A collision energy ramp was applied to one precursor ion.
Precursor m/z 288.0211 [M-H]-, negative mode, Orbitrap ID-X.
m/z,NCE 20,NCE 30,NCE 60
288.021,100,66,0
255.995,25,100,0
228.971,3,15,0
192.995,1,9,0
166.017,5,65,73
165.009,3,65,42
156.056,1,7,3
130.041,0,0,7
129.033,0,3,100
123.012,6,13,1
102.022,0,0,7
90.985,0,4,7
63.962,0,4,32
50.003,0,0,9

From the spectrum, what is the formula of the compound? C10H12ClN3O3S
Structure, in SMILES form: COCCS(=O)(=O)Nc1ccc2[nH]ncc2c1Cl
